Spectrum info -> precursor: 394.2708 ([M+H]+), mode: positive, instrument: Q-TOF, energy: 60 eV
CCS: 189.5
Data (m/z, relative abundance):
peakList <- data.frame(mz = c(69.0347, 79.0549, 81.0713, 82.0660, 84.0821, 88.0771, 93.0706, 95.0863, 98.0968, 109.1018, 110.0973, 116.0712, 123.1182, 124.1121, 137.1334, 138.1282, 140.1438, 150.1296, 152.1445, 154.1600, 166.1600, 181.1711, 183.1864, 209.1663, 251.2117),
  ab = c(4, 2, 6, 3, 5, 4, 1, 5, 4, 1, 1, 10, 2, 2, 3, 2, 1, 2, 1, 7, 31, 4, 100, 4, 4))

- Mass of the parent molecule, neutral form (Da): 393.2628
- Which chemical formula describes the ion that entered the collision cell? C21H36N3O4+
- Determine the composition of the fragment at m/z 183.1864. C11H23N2+
- Determine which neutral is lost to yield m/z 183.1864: C10H13NO4
- Elemental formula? C21H35N3O4
- Which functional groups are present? amide; methoxy; piperidine
- Please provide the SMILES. COCC(=O)NC(C)C(=O)N1CCCC(C2CCN(C(=O)C3CC3)CC2)CC1
